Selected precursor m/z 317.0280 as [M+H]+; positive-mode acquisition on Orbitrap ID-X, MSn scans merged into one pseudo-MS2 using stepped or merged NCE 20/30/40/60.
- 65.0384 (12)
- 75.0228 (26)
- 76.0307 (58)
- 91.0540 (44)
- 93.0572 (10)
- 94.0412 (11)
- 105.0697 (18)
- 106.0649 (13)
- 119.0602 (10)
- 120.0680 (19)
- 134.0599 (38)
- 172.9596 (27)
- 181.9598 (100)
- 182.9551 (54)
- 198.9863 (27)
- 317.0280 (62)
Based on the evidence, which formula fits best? C15H13BrN2O. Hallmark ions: 91.0540 = benzyl/tropylium. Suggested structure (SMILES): O=C(Cc1ccccc1)NN=Cc1ccc(Br)cc1. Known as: N'-(4-bromobenzylidene)-2-phenylacetohydrazide.
